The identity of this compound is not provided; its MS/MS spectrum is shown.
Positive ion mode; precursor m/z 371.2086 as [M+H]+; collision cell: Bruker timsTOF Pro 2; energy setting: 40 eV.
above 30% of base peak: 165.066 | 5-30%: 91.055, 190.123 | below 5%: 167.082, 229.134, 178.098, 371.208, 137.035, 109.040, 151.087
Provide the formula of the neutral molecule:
C20H26N4O3
Structural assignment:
Cc1c(C(=O)NCC2CN(Cc3ccccc3)CCO2)nn2c1OCCC2
Exam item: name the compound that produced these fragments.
N-[(4-benzylmorpholin-2-yl)methyl]-3-methyl-5H,6H,7H-pyrazolo[3,2-b][1,3]oxazine-2-carboxamide
